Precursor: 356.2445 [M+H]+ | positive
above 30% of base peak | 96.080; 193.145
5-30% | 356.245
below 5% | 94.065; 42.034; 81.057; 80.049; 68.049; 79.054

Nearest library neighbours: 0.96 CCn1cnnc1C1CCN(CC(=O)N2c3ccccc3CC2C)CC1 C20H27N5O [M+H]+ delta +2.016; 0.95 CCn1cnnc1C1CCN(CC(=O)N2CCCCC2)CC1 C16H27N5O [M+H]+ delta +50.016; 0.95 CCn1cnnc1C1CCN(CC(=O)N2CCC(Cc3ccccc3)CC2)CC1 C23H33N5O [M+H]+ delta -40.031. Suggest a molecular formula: C20H29N5O. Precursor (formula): C20H30N5O+. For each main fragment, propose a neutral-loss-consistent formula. 193.145 C10H17N4+; 96.080 C6H10N+; 94.065 C6H8N+. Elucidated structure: CCn1cnnc1C1CCN(CC(=O)N(c2ccccc2)C(C)C)CC1. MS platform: Orbitrap ID-X, MSn scans merged into one pseudo-MS2. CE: NCE 20/30/40/45/60 merged.
